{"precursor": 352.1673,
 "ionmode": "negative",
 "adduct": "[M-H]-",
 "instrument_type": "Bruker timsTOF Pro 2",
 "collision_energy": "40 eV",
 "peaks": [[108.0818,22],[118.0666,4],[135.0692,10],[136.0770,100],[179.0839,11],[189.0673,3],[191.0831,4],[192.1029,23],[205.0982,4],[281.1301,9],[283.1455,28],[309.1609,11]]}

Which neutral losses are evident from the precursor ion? CHNO (isocyanic acid) to 309.1609. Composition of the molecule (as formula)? C20H23N3O3. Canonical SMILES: Cc1ccccc1C1C(=O)NCCN1C(=O)c1cc(O)nc(C(C)C)c1.
